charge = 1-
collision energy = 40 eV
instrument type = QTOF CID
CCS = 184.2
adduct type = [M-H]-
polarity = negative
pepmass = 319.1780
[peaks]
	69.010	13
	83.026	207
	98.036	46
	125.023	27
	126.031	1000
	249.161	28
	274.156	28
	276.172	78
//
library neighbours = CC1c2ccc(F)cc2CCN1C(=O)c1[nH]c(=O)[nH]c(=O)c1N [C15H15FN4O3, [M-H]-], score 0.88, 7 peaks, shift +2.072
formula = C16H24N4O3
rdbe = 7
groups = amide, pyrimidine
name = 5-amino-N-(dicyclopentylmethyl)-2,6-dioxo-1,2,3,6-tetrahydropyrimidine-4-carboxamide
smiles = Nc1c(C(=O)NC(C2CCCC2)C2CCCC2)[nH]c(=O)[nH]c1=O
